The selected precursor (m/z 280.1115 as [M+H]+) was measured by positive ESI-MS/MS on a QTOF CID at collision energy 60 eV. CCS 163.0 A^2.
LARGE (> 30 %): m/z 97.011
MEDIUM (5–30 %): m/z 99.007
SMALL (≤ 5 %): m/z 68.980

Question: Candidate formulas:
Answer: C13H17N3O2S (+0.3 ppm), C14H18NO3P (+6.4 ppm), C9H17N3O7 (-8.7 ppm); 24 CHNOPSFCl formulas within 10 ppm
Question: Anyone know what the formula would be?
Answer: C13H17N3O2S
Question: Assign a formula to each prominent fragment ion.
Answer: 97.011 C5H5S+
Question: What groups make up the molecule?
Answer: amide; tertiary amine; thiophene
Question: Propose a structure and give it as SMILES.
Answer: c1(C)cc(NC(=O)C(C)N(C)Cc2cccs2)on1
